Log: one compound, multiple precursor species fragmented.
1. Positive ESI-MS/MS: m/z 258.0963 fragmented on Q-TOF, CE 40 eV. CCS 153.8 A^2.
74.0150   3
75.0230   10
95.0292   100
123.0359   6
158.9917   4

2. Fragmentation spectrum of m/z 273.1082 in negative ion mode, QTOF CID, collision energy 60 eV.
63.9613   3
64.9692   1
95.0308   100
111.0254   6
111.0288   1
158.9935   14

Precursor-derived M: 274.1156 from 258.0963 as [M+H-NH3]+; 274.1155 from 273.1082 as [M-H]-.
Formula: C12H19FN2O2S
Fragments: from the [M+H-NH3]+ precursor, 158.9917 C6H4FO2S+; 95.0292 C6H4F+; 75.0230 C6H3+; 74.0150 C6H2+
Smiles: CCC(N)(CC)CNS(=O)(=O)c1ccc(F)cc1
